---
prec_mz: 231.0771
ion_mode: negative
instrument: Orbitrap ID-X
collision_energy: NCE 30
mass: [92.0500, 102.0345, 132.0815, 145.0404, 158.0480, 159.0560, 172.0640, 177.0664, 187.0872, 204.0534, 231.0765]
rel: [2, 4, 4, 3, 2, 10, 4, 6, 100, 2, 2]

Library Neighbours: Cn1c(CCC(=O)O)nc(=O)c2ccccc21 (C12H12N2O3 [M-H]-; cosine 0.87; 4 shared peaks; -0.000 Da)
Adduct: [M-H]-
Neutral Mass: 232.0848
Formula: C12H12N2O3
Precursor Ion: C12H11N2O3-
Groups: carboxylic acid; benzene ring; pyrimidine
Smiles: Cn1c(CCC(=O)O)nc2ccccc2c1=O
